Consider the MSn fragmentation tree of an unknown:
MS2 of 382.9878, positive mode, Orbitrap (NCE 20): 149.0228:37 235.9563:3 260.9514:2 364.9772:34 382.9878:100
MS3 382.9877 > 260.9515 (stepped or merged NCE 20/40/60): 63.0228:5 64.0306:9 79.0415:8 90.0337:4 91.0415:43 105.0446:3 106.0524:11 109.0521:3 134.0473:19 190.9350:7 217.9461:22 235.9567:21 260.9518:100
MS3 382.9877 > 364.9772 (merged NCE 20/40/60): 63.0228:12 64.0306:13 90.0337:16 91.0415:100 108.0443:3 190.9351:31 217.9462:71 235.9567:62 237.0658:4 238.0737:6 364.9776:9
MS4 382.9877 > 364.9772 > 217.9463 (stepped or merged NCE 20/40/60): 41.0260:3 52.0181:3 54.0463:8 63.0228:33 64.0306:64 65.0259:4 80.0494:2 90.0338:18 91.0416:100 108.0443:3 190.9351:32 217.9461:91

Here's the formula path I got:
C14H12IN2O3+ -(C7H6O2)-> C7H6IN2O+
C14H12IN2O3+ -(H2O)-> C14H10IN2O2+ -(C8H5NO2)-> C6H5IN+
{"adduct": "[M+H]+", "formula": "C14H11IN2O3", "smiles": "Cc1nc(NC(=O)c2ccc3c(c2)OCO3)ccc1I"}
